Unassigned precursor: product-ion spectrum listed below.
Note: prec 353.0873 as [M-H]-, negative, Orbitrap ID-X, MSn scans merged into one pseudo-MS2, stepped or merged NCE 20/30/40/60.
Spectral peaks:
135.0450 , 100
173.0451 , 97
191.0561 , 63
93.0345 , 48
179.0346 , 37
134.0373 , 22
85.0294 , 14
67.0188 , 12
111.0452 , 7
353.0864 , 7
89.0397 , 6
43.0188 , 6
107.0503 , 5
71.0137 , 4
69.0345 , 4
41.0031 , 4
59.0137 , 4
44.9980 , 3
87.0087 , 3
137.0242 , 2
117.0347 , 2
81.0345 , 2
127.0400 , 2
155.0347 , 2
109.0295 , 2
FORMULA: C16H18O9
GROUPS: carboxylic acid; ester; phenol; alcohol; benzene ring
NAME: Cryptochlorogenic acid
SMILES: O=C(C=Cc1ccc(O)c(O)c1)OC1C(O)CC(O)(C(=O)O)CC1O
